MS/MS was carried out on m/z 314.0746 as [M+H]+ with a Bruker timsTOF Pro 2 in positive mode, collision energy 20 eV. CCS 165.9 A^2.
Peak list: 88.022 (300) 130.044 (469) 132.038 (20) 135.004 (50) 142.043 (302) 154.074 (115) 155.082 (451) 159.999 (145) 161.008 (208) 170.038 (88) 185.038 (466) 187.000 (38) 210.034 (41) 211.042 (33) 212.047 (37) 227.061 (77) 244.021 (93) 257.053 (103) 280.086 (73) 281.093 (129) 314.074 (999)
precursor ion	C11H16N5O2S2+
fragments	185.038 C7H9N2O2S+, 159.999 C4H6N3S2+, 155.082 C7H11N2O2+, 130.044 C4H8N3S+
formula	C11H15N5O2S2
smiles	CCNc1nnc(SCc2cc(=O)n(C)c(=O)n2C)s1
